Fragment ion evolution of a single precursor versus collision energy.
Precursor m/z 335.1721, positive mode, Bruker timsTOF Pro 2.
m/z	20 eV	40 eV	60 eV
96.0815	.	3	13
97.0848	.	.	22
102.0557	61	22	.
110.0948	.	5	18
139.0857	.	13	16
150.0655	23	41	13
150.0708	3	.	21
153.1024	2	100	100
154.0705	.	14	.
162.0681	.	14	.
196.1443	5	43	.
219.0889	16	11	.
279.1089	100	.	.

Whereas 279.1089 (C12H15N4O4+) is the most intense fragment under gentle conditions, 153.1024 (C8H13N2O+) prevails under harsh ones.
Question: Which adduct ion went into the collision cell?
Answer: [M+H]+
Question: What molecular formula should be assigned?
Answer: C16H22N4O4
Question: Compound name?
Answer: methyl 2-[tert-butyl({[(2-oxo-2,3-dihydro-1H-1,3-benzodiazol-5-yl)carbamoyl]methyl})amino]acetate
Question: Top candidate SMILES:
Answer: COC(=O)CN(CC(=O)Nc1ccc2[nH]c(=O)[nH]c2c1)C(C)(C)C
